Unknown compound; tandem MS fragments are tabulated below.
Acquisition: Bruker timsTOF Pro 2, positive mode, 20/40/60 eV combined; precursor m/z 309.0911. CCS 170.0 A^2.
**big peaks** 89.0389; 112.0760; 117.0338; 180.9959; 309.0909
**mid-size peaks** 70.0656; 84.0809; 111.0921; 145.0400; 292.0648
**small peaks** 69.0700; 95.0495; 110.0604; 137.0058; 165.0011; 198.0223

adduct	[M+H]+
precursor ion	C14H17N2O4S+
fragments	180.9959 C8H5O3S+; 117.0338 C8H5O+; 112.0760 C6H10NO+; 89.0389 C7H5+; 84.0809 C5H10N+
formula	C14H16N2O4S
rdbe	8
groups	lactam; sulfonamide; benzene ring; furan
smiles	CC1NC(=O)CCC1NS(=O)(=O)c1cccc2ccoc12
